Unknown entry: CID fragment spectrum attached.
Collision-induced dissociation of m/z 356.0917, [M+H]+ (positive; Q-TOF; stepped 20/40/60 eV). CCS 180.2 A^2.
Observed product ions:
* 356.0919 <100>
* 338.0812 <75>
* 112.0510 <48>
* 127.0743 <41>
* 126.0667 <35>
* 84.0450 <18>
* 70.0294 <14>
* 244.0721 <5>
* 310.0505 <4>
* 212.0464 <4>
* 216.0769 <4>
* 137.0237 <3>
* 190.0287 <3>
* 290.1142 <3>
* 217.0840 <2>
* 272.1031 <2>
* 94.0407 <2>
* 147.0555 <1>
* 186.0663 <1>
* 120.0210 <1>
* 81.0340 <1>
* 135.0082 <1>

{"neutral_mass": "355.0838", "precursor_ion": "C14H18N3O6S+", "fragments": "338.0812 C14H16N3O5S+; 310.0505 C12H12N3O5S+; 137.0237 C7H5O3+; 126.0667 C5H8N3O+; 112.0510 C4H6N3O+", "neutral_losses": "H2O (water) to 338.0812; C2H6O (ethanol) to 310.0505", "formula": "C14H17N3O6S", "rdbe": "8", "groups": "carboxylic acid, methoxy, aniline nitrogen, sulfonamide, benzene ring, pyrazole", "smiles": "CCOc1ccc(S(=O)(=O)Nc2cc(OC)n(C)n2)cc1C(=O)O"}
